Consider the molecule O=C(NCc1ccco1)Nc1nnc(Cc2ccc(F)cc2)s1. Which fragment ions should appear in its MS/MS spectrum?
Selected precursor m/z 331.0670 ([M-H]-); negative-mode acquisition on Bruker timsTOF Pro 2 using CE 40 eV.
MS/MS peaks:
72.987 (100), 96.046 (3, C5H6NO-), 134.040 (8), 146.005 (2), 153.016 (7), 164.047 (7), 165.005 (5), 166.012 (38), 208.035 (81, C9H7FN3S-), 209.043 (2)
Ion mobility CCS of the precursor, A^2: 183.6
